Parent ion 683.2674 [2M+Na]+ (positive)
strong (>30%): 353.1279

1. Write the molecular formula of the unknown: C18H19FN2O3
2. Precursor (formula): C36H38F2N4NaO6+
3. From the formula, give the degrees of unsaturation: 10
4. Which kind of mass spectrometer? Bruker timsTOF Pro 2
5. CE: 20/40/60 eV combined
6. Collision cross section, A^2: 265.7
